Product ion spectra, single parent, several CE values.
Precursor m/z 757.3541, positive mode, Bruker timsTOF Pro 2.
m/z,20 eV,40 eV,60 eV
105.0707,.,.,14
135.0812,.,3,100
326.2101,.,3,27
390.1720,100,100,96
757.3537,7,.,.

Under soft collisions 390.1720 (C19H29NNaO4S+) leads; under hard collisions 135.0812 (C9H11O+) leads.
ADDUCT	[2M+Na]+
FRAGMENTS	390.1720 C19H29NNaO4S+; 135.0812 C9H11O+; 105.0707 C8H9+
FORMULA	C19H29NO4S
SMILES	COc1ccc(C)cc1CS(=O)(=O)CC(=O)N(C)C1CCCCC1C
